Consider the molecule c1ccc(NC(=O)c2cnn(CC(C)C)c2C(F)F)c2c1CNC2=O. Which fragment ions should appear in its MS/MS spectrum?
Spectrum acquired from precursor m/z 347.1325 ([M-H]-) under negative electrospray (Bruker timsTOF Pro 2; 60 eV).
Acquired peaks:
+++ [above 30% of base peak] at m/z 145.041 [C8H5N2O-].
++ [5-30%] at m/z 105.035 [C7H5O-] 106.066 [C7H8N-] 117.046 [C7H5N2-] 117.049 119.061 [C7H7N2-] 133.050 147.056 [C8H7N2O-] 147.059 149.092 173.036 [C9H5N2O2-] 194.034.
Ion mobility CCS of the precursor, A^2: 182.2
